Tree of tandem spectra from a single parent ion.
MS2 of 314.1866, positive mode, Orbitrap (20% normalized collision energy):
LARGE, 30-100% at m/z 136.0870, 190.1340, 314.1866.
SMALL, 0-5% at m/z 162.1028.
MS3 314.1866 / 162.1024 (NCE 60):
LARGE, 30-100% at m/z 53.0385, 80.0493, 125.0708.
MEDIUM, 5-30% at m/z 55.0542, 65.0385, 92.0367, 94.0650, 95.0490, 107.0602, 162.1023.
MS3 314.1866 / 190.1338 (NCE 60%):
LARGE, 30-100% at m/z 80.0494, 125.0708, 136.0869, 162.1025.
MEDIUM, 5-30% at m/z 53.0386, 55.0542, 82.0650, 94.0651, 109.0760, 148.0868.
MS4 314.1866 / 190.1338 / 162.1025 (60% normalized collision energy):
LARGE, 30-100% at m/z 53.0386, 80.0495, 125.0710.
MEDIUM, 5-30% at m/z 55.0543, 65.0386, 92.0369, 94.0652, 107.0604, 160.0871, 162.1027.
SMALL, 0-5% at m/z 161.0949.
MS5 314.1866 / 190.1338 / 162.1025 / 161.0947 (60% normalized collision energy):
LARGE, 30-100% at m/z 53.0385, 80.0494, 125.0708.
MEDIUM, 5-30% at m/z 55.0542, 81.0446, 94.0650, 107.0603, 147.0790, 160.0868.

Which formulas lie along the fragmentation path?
C18H24N3O2+, minus C9H12O2 gives C9H12N3+
C18H24N3O2+, minus C7H8O2 gives C11H16N3+, minus C2H4 gives C9H12N3+, minus H gives C9H11N3+
- Which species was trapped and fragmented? [M+H]+
- MolecularFormula: C18H23N3O2
- Structure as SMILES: COc1ccc(OC2CCN(c3ncc(C)c(C)n3)CC2)cc1
